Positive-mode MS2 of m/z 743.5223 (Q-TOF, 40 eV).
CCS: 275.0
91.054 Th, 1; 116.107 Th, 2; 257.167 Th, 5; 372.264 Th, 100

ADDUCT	[2M+H]+
NEUTRAL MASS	371.2573
FORMULA	C22H33N3O2
GROUPS	tertiary amine, urea, benzene ring, pyrrolidine
SMILES	CN(C(=O)NC1CCC2CN(Cc3ccccc3)CC2C1)C1CCOCC1
